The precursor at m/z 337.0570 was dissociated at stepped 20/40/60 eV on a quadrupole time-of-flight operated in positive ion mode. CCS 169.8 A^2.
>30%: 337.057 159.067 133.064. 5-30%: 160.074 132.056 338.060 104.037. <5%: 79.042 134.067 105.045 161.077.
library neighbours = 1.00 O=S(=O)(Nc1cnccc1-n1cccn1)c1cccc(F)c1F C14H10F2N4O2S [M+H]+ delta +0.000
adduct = [M+H]+
neutral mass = 336.0493
formula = C14H10F2N4O2S
name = 3,4-difluoro-N-[4-(1H-pyrazol-1-yl)pyridin-3-yl]benzene-1-sulfonamide
smiles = O=S(=O)(Nc1cnccc1-n1cccn1)c1ccc(F)c(F)c1
